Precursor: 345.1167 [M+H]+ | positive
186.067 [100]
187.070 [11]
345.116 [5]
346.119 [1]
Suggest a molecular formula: C17H14F2N4O2. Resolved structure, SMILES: Cc1nn(-c2ccccc2)nc1C(=O)Nc1ccc(OC(F)F)cc1. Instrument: Bruker timsTOF Pro 2. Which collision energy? 20 eV. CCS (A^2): 183.7.
